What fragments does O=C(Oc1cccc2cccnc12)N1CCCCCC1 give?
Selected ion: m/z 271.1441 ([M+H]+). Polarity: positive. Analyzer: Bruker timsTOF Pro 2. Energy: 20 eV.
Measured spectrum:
- +++ above 30% of base peak: 126.092
- ++ 5-30%: 271.145	172.040	98.097	83.086
CCS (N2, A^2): 161.1
